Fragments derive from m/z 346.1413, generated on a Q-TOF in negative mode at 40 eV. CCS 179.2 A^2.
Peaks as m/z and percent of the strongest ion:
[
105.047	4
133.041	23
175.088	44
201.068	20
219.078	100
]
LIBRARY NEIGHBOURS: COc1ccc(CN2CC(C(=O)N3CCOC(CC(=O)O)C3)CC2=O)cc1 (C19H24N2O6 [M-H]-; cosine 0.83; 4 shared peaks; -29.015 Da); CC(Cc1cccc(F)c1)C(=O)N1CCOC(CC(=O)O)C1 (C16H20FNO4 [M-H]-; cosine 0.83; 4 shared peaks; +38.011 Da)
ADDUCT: [M-H]-
NEUTRAL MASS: 347.1481
FORMULA: C17H21N3O5
FRAGMENTS: 219.078 C11H11N2O3-; 201.068 C11H9N2O2-; 175.088 C10H11N2O-; 133.041 C7H5N2O-; 105.047 C6H5N2-
GROUPS: carboxylic acid; amide; lactam; pyridine; morpholine
SMILES: O=C(O)CC1CN(C(=O)C2CC(=O)N(Cc3ccccn3)C2)CCO1
